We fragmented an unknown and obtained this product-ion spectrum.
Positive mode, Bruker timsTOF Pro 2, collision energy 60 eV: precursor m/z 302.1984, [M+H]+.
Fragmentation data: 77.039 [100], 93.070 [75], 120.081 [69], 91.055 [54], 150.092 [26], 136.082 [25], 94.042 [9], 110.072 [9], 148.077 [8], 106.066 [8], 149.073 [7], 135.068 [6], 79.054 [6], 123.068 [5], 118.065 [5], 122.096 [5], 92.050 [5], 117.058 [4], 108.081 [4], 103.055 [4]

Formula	C16H23N5O
Smiles	COc1c(C)cnc(CNC2CCc3nc(C)nn3C2)c1C
